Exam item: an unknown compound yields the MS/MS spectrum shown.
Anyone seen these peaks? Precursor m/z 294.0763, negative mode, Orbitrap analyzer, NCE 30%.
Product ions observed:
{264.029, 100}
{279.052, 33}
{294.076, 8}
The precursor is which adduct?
[M-H]-
Neutral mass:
295.0845
Precursor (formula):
C17H12NO4-
Fragment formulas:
279.052 C16H9NO4-, 264.029 C15H6NO4-
Which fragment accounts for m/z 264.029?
C15H6NO4-
Losses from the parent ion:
CH3 (a methyl radical) to 279.052
Elemental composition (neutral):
C17H13NO4
Count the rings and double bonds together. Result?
12
To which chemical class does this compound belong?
Aristolactams
What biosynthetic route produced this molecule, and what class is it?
Alkaloids / Tyrosine alkaloids / Aporphine alkaloids
Which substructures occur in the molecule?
lactam, phenol, methoxy, benzene ring
Give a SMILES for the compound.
COc1c(OC)c(O)c2c3c(cc4ccccc42)NC(=O)c13
Best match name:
Piperolactam D
